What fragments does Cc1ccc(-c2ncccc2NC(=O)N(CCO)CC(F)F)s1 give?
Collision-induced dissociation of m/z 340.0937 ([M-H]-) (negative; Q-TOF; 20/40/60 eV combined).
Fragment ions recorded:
DOMINANT (> 30 %): 320.087 [C15H15FN3O2S-]. INTERMEDIATE (5–30 %): 84.045 [C4H6NO-]	189.049 [C10H9N2S-]	256.091 [C14H14N3S-]	340.093 [C15H16F2N3O2S-]. MINOR (≤ 5 %): 155.061	215.028 [C11H7N2OS-]	300.080 [C15H14N3O2S-].
Collision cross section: 174.5
